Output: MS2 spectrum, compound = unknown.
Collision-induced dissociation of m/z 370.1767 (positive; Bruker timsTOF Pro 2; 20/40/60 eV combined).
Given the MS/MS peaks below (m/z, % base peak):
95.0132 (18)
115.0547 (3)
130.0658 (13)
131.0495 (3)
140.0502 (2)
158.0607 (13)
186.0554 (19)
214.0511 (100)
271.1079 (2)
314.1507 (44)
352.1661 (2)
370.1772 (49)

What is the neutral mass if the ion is [M+H]+? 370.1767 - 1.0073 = 369.1694 Da.
Within 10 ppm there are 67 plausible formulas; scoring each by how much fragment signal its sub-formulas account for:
C13H23N9O2S -0.3 ppm, 99%
C20H23N3O4 +1.5 ppm, 100%
C18H25F2N3OS +2.1 ppm, 84%
C10H21F2N9O4 +2.6 ppm, 84%
C15H24ClN7O2 +3.9 ppm, 91%
Tied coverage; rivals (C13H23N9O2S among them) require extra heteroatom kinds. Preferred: C20H23N3O4, +1.5 ppm, RDBE 11.
What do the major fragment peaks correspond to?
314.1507 C17H20N3O3+, loss of C3H4O
214.0511 C12H8NO3+, loss of C8H16N2O
186.0554 C11H8NO2+, loss of C9H16N2O2
158.0607 C10H8NO+, loss of C10H16N2O3
95.0132 C5H3O2+, loss of C15H21N3O2
Each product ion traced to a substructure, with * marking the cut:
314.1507 *N1CCCN(C(=O)c2cccc(NC(=O)c3ccco3)c2)CC1
214.0511 *C(=O)c1cccc(NC(=O)c2ccco2)c1
186.0554 *c1cccc(NC(=O)c2ccco2)c1
95.0132 *C(=O)c1ccco1
Candidate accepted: CCC(=O)N1CCCN(C(=O)c2cccc(NC(=O)c3ccco3)c2)CC1, C20H23N3O4.
